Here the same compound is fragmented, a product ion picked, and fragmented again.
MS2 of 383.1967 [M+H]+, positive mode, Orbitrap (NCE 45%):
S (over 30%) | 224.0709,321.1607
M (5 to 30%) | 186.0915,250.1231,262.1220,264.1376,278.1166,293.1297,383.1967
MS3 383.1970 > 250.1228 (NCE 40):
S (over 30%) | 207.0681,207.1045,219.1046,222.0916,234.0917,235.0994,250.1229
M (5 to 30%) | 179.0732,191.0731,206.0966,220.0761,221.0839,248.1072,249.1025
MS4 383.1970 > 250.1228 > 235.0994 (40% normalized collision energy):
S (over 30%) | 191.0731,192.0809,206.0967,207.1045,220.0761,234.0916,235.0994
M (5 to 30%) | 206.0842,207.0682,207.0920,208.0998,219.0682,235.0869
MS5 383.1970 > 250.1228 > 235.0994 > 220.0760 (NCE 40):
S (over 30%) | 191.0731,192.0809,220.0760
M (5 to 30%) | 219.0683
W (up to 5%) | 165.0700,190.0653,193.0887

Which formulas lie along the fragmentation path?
C22H27N2O4+ -(C5H11NO3)-> C17H16NO+ -(CH3)-> C16H13NO+ -(CH3)-> C15H10NO+
1. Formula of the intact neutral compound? C22H26N2O4
2. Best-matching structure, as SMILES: CC=C1CN2CCC34C(=Nc5ccc(OC)cc53)C2CC1C4(CO)C(=O)OC
3. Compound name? Nerbobscurine
